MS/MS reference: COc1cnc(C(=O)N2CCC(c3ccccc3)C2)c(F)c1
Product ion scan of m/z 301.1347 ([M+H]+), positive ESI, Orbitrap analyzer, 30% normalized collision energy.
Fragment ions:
Abundant (30-100%): 172.0402
Less abundant (5-30%): 131.0853 144.0452 183.0562 301.1347
Low abundance (0-5%): 154.0298 171.0564
